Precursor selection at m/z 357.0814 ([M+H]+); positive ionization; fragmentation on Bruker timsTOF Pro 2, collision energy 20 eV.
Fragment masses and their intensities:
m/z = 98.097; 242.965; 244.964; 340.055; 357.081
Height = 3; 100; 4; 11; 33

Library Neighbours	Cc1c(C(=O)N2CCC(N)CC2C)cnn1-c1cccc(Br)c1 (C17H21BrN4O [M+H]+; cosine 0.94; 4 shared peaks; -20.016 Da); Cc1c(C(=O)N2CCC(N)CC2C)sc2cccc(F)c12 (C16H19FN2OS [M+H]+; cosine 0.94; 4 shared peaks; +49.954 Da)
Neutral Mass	356.0736
Formula	C15H21BrN2O3
Smiles	COc1cc(C(=O)N2CCC(N)CC2C)cc(OC)c1Br
